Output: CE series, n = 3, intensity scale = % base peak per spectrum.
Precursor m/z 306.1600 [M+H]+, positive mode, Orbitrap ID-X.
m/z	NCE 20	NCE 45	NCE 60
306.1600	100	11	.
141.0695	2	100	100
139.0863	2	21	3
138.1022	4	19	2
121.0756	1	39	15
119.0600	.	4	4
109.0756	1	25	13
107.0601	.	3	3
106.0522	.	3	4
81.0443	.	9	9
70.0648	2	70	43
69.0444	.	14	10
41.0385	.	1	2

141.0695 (C11H9+) becomes the base peak at high energy, while 306.1600 (C19H20N3O+) holds that role at low energy.
Fragments	141.0695 C11H9+; 138.1022 C7H12N3+; 121.0756 C7H9N2+; 109.0756 C6H9N2+; 70.0648 C4H8N+; 69.0444 C3H5N2+
Formula	C19H19N3O
Smiles	O=C(Cc1cccc2ccccc12)N1CC(Cn2ccnc2)C1
